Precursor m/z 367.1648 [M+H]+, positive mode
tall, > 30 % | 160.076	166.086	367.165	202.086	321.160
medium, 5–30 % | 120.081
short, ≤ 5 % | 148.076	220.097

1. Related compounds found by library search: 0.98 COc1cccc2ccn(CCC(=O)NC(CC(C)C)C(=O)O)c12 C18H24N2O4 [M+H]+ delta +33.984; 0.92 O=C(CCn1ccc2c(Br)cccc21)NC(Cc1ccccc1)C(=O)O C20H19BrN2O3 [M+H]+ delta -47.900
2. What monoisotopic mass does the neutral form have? 366.1580
3. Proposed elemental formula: C21H22N2O4
4. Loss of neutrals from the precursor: CH2O2 (formic acid (or H2O + CO)) to 321.160
5. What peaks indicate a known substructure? 120.081 = phenylalanine immonium
6. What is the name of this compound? EiM08-13459
7. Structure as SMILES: COc1cccc2ccn(CCC(=O)NC(Cc3ccccc3)C(=O)O)c12
8. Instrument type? Orbitrap ID-X
9. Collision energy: NCE 20
